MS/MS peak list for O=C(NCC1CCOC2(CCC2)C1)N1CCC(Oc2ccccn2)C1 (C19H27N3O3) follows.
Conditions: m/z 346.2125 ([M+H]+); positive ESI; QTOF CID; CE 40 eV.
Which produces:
68.0504:6% = C4H6N+|70.0659:76% = C4H8N+|78.0347:16% = C5H4N+|79.0549:13% = C6H7+|91.0551:5% = C7H7+|93.0705:25% = C7H9+|95.0863:20% = C7H11+|96.0451:100% = C5H6NO+|113.0717:15% = C5H9N2O+|121.1019:7% = C9H13+|125.0715:7% = C6H9N2O+|136.0763:14% = C8H10NO+|138.1284:7% = C9H16N+|148.0762:45% = C9H10NO+|165.1023:10% = C9H13N2O+|182.1182:14% = C10H16NO2+|191.0821:85% = C10H11N2O2+|251.1763:18% = C14H23N2O2+
